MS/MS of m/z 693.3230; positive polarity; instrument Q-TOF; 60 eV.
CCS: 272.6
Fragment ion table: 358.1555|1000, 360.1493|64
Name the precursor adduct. [2M+Na]+
Neutral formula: C17H25N3O2S
